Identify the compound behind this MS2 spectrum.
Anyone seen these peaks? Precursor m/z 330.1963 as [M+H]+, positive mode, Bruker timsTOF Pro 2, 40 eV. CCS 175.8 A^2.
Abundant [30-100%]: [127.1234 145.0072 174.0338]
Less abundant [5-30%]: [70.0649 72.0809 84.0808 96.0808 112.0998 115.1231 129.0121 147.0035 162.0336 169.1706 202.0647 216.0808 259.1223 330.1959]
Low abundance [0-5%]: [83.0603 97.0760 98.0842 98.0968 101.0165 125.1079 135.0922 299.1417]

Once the [M+H]+ adduct is accounted for, M = 330.1963 - 1.0073 = 329.1890 Da.
Q: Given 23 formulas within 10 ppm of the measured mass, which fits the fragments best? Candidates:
C14H24F5N3 0.0 ppm, 89%
C22H23N3 -0.5 ppm, 64%
C12H21F2N9 +0.7 ppm, 64%
C14H27N5O2S +1.5 ppm, 99%
C12H29FN3O4P +3.2 ppm, 86%
m/z 101.0165 fits C14H27N5O2S (as C3H5N2S+) and rules out C14H24F5N3.
With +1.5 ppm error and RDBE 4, C14H27N5O2S fits the fragments better than the alternatives.
Peak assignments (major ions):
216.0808 C8H14N3O2S+, loss of C6H14N2
169.1706 C10H21N2+, loss of C4H7N3O2S
145.0072 C4H5N2O2S+, loss of C10H23N3
129.0121 C4H5N2OS+, loss of C10H23N3O
127.1234 C7H15N2+, loss of C7H13N3O2S
115.1231 C6H15N2+, loss of C8H13N3O2S
96.0808 C6H10N+, loss of C8H18N4O2S
84.0808 C5H10N+, loss of C9H18N4O2S
70.0649 C4H8N+, loss of C10H20N4O2S
These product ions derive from CCN1CCN(CC(C)CNS(=O)(=O)c2cn(C)cn2)CC1, molecular formula C14H27N5O2S.
